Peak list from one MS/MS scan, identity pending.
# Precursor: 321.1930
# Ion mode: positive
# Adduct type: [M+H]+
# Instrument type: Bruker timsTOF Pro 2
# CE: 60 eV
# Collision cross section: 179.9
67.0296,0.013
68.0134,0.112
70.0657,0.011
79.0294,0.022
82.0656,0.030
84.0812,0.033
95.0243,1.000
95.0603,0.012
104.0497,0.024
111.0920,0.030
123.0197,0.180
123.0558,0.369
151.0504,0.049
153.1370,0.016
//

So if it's [M+H]+, the molecule itself is 321.1930 - 1.0073 = 320.1857 Da.
Mass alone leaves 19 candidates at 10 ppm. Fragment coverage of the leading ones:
C9H24N10OS +0.6 ppm, 88%
C16H24N4O3 +2.8 ppm, 99%
C11H22F2N8O -8.6 ppm, 88%
Preferred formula C16H24N4O3 -- +2.8 ppm, RDBE 7, strongest fragment support.
Diagnostic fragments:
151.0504 C7H7N2O2+, loss of C9H18N2O
123.0558 C6H7N2O+, loss of C10H18N2O2
123.0197 C5H3N2O2+, loss of C11H22N2O
95.0243 C4H3N2O+, loss of C12H22N2O2
84.0812 C5H10N+, loss of C11H15N3O3; tetrahydropyridinium (piperidine type)
68.0134 C3H2NO+, loss of C13H23N3O2
Formula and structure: C16H24N4O3; CCOc1cnc(C(=O)N2CCCC(C(=O)NCCC)C2)cn1
